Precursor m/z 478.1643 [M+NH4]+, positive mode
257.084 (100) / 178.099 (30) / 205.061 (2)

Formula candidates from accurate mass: C22H24N2O7S (+0.1 ppm), C19H28ClF3O5S (+1.4 ppm), C21H19F3N6OS (+2.5 ppm); 172 CHNOPSFCl formulas within 5 ppm
Q: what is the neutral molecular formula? C22H24N2O7S
Key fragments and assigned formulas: 257.084 C12H17O4S+, 178.099 C11H14O2+
Chemical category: Organoheterocyclic compounds > Isoindoles and derivatives > Isoindolines
Substructures: amide, imide, sulfone, methoxy, benzene ring
Inferred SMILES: CCOc1cc(C(CS(C)(=O)=O)N2C(=O)c3cccc(NC(C)=O)c3C2=O)ccc1OC
Best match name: Apremilast
Instrument: Orbitrap ID-X
Energy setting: 15% (normalized)
